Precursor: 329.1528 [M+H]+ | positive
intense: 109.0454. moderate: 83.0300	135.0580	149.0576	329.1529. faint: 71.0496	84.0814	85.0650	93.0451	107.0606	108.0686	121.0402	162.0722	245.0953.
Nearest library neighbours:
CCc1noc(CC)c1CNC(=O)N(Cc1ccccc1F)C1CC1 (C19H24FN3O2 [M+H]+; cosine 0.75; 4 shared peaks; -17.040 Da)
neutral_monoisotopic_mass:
328.1448
Molecular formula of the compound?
C16H17FN6O
Elucidated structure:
Fc1cccc(CN(CC2CCCO2)c2ccc3nnnn3n2)c1
Instrument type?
Bruker timsTOF Pro 2
Energy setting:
40 eV
Collision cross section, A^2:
179.6
